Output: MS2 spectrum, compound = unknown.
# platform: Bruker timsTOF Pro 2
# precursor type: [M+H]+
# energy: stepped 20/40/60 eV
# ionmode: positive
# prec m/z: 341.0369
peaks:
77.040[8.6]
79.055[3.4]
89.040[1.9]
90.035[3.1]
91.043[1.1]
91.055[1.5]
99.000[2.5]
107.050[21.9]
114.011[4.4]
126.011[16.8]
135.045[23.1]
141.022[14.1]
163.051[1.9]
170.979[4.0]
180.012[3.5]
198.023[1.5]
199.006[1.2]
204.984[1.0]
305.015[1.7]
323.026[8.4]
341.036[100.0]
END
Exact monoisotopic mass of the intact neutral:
340.0285
Ion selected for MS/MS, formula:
C14H14ClN2O4S+
Write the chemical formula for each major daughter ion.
135.045 C8H7O2+, 126.011 C6H5ClN+, 107.050 C7H7O+
Calculated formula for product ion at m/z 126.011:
C6H5ClN+
Lost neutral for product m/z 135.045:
C6H7ClN2O2S
Diagnostic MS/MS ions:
77.040 = phenyl
What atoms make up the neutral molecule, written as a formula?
C14H13ClN2O4S
How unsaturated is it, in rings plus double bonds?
9
Substructures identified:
carboxylic acid; sulfonamide; benzene ring; pyridine; aryl chloride
Give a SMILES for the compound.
Cc1cc(C(=O)O)ccc1S(=O)(=O)NCc1cc(Cl)ccn1
